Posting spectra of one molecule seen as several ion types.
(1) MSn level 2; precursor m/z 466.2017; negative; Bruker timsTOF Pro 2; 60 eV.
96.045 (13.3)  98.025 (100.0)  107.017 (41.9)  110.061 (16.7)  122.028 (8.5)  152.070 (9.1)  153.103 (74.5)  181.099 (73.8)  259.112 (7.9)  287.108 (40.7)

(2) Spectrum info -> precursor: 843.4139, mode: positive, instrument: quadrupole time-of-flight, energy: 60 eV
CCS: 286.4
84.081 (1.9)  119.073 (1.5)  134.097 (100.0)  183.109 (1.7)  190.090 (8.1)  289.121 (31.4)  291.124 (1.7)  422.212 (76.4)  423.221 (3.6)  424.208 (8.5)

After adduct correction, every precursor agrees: 421.2035 from 466.2017 as [M+HCOO]-, 421.2033 from 843.4139 as [2M+H]+.
formula	C21H31N3O4S
fragments	from the [M+HCOO]- precursor, 181.099 C9H13N2O2-; 153.103 C8H13N2O-; 110.061 C6H8NO-; 107.017 C3H7O2S-; 98.025 C4H4NO2-
smiles	CCCS(=O)(=O)N1CCC(NC(=O)C2CC(=O)N(c3ccccc3CC)C2)CC1
